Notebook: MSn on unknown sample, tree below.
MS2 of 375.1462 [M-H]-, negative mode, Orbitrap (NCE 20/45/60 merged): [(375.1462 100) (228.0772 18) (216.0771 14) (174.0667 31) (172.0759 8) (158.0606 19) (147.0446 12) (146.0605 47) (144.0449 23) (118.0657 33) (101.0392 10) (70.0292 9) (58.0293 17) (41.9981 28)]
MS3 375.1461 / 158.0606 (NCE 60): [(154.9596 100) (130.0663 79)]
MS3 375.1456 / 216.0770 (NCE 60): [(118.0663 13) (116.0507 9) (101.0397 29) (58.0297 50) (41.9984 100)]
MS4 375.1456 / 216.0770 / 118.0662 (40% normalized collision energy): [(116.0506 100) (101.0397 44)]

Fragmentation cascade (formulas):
C21H19N4O3-, minus C11H11N3O2 gives C10H8NO-
C21H19N4O3-, minus C10H9NO gives C11H10N3O2-, minus C3H2N2O2 gives C8H8N-
What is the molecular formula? C21H20N4O3
Which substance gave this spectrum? 3-(2-oxo-1,2,3,4-tetrahydroquinolin-3-yl)-N-(3-oxo-5-phenyl-2,3-dihydro-1H-pyrazol-4-yl)propanamide
Connectivity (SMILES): O=C(CCC1Cc2ccccc2NC1=O)Nc1c(-c2ccccc2)[nH][nH]c1=O
